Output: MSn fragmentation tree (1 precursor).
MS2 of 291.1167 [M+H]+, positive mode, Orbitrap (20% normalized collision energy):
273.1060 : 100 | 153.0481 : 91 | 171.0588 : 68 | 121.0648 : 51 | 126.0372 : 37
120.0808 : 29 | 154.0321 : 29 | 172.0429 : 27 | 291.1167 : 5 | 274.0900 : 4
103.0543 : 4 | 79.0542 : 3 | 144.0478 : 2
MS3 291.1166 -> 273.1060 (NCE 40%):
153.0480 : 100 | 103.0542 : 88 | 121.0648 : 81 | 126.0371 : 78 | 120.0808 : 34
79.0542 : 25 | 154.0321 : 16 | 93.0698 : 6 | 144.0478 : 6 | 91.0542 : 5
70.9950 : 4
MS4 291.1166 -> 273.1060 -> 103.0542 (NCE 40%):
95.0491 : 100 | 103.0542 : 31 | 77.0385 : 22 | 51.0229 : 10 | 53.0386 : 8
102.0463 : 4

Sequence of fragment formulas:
C15H19N2O2S+ -(H2O)-> C15H17N2OS+ -(C7H10N2OS)-> C8H7+
FORMULA	C15H18N2O2S
SMILES	CCc1nc(CC(=O)NC(CO)c2ccccc2)cs1
